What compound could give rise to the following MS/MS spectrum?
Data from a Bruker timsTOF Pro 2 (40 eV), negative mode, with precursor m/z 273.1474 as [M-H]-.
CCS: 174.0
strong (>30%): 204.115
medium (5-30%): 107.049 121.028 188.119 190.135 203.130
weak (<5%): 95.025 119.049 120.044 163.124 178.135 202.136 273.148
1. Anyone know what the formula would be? C13H18N6O
2. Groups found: amide, pyrazole
3. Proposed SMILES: O=C(Nc1cc(CC2CCCCC2)n[nH]1)c1c[nH]nn1
